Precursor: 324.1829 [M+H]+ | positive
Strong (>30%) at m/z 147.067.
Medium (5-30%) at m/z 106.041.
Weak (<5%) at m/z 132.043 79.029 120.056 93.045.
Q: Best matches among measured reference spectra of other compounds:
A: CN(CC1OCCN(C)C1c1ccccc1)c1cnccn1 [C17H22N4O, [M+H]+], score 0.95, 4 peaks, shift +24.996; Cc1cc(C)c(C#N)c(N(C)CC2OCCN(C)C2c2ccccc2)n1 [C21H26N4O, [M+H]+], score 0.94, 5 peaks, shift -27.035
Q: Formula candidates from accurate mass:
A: C18H21N5O (+3.1 ppm), C18H29NS2 (+4.6 ppm), C10H25N7O3S (+5.2 ppm), C15H25N5OS (-7.3 ppm), C16H31Cl2NO (-8.2 ppm); 21 CHNOPSFCl formulas within 10 ppm
Q: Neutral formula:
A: C18H21N5O
Q: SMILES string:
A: CN(CC1OCCN(C)C1c1ccccc1)c1nccnc1C#N
Q: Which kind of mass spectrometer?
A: Bruker timsTOF Pro 2
Q: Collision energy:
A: 40 eV
Q: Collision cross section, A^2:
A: 173.1
